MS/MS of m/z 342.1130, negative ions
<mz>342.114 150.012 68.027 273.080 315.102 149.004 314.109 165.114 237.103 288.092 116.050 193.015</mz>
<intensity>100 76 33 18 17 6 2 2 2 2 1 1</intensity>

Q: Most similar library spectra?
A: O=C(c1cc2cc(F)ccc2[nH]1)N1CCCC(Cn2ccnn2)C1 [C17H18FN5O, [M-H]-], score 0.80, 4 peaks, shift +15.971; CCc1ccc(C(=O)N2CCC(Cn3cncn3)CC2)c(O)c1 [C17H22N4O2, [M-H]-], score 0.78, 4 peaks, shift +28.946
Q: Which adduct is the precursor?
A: [M-H]-
Q: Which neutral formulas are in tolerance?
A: C13H27FNO2PS2 (-0.6 ppm), C17H18ClN5O (+0.8 ppm), C12H18FN7O2S (-7.0 ppm), C20H14FN5 (-8.9 ppm); 69 CHNOPSFCl formulas within 10 ppm
Q: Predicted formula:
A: C17H18ClN5O
Q: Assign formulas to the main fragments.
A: 315.102 C16H16ClN4O-, 273.080 C15H14ClN2O-, 150.012 C8H5ClN-, 149.004 C8H4ClN-, 68.027 C2H2N3-
Q: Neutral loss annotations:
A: CHN (hydrogen cyanide) to 315.102
Q: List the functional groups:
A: amide, benzene ring, indole, piperidine, aryl chloride
Q: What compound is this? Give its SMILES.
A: O=C(c1[nH]c2ccccc2c1Cl)N1CCC(Cn2cncn2)CC1
Q: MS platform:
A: Bruker timsTOF Pro 2
Q: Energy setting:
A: 40 eV
Q: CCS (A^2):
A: 183.2
